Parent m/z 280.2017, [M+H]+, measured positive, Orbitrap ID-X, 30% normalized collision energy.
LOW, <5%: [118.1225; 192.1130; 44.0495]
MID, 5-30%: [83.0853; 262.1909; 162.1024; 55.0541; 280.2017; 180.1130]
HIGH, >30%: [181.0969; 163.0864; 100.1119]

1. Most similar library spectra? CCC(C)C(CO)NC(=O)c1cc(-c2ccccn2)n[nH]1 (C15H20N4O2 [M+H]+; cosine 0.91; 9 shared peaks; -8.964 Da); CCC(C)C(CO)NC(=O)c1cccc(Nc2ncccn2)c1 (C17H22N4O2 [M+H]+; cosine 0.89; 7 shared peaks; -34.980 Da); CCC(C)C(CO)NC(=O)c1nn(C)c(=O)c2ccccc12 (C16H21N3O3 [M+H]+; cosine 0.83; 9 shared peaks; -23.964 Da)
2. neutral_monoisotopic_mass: 279.1947
3. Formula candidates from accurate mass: C15H25N3O2 (-0.9 ppm), C10H26ClN7 (+2.2 ppm), C8H25N9S (-3.4 ppm); 4 CHNOPSFCl formulas within 5 ppm
4. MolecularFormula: C15H25N3O2
5. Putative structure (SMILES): CCC(C)C(CO)NC(=O)c1n[nH]c2c1CCCCC2
